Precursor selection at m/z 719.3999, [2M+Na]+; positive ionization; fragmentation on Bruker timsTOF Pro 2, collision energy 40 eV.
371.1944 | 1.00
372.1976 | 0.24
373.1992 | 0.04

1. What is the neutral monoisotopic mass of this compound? 348.2049
2. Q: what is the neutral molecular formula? C19H28N2O4
